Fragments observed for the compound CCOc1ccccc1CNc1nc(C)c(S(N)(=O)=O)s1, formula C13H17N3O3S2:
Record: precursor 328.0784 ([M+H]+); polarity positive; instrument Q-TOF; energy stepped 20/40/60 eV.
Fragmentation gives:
```
77.039 Th / 6 C6H5+
79.055 Th / 4 C6H7+
91.055 Th / 59 C7H7+
107.050 Th / 13 C7H7O+
107.086 Th / 10 C8H11+
115.055 Th / 3 C9H7+
135.081 Th / 100 C9H11O+
328.079 Th / 8 C13H18N3O3S2+
```
Ion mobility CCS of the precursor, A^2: 172.7
